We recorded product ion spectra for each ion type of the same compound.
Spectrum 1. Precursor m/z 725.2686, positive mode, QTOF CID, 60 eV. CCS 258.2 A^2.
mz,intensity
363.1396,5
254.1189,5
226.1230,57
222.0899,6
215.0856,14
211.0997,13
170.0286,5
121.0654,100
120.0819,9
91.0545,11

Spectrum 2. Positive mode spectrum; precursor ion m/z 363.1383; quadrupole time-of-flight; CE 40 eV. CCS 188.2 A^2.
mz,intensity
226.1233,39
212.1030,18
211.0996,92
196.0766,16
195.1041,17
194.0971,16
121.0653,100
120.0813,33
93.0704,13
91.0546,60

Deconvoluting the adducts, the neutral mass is 362.1307 from 725.2686 as [2M+H]+; 362.1310 from 363.1383 as [M+H]+.
formula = C18H22N2O4S
fragments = from the [M+H]+ precursor, 226.1233 C15H16NO+; 194.0971 C14H12N+; 121.0653 C8H9O+; 120.0813 C8H10N+; 91.0546 C7H7+
smiles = COc1ccccc1CC(=O)Nc1cc(S(=O)(=O)N(C)C)ccc1C
name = N-[5-(dimethylsulfamoyl)-2-methylphenyl]-2-(2-methoxyphenyl)acetamide
